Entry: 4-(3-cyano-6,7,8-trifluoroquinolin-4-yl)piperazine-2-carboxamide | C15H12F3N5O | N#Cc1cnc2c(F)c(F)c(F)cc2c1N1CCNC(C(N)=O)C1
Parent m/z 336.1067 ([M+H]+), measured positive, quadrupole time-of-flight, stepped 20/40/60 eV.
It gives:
[207.0178]=7.2 "C10H2F3N2+"|[234.0285]=10.1 "C11H3F3N3+"|[235.0430]=5.9|[236.0450]=10.3 "C11H5F3N3+"|[237.0598]=5.7|[250.0589]=18.4 "C12H7F3N3+"|[262.0589]=11.5 "C13H7F3N3+"|[263.0584]=6.2|[274.0590]=10.5 "C14H7F3N3+"|[291.0855]=100.0 "C14H10F3N4+"|[336.1066]=18.1 "C15H13F3N5O+"
